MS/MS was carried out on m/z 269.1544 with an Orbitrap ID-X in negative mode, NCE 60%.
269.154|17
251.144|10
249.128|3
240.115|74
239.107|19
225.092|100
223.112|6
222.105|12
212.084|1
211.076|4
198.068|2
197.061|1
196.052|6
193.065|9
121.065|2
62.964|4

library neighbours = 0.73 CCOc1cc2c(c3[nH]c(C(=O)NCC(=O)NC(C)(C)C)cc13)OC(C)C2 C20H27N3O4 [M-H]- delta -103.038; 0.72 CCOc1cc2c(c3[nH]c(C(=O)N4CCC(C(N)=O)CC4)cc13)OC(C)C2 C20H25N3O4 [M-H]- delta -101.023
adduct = [M-H]-
neutral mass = 270.1620
formula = C18H22O2
fragments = 240.115 C16H16O2-, 239.107 C16H15O2-, 225.092 C15H13O2-
smiles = CCCc1ccc(O)c(-c2cc(CCC)ccc2O)c1
name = Tetrahydromagnolol
